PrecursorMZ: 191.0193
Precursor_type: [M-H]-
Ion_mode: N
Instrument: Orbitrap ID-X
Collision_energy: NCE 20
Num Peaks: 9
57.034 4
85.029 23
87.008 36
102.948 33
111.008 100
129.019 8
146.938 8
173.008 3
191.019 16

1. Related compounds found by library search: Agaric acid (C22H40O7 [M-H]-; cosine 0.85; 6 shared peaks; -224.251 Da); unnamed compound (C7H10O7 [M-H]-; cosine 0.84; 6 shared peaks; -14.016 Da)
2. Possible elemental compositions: C7H7ClF2N2 (0.0 ppm), C6H8O7 (-2.2 ppm), C5H3F3N4O (+3.5 ppm); 4 CHNOPSFCl formulas within 5 ppm
3. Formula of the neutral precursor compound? C6H8O7
4. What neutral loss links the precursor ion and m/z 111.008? CH4O4
5. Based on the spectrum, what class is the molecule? Tricarboxylic acids and derivatives
6. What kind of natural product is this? Fatty acids / Fatty Acids and Conjugates
7. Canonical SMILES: O=C(O)CC(O)(CC(=O)O)C(=O)O
8. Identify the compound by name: citric acid
9. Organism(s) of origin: Caenorhabditis elegans, Aronia melanocarpa, among others
